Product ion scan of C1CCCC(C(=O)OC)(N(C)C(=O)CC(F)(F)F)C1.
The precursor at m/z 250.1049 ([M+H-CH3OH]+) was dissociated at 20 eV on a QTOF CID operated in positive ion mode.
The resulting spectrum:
81.070 4 C6H9+
112.113 11 C7H14N+
124.037 18 C4H5F3N+
142.048 5 C4H7F3NO+
222.111 100 C10H15F3NO+
250.105 3 C11H15F3NO2+
Collision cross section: 145.8
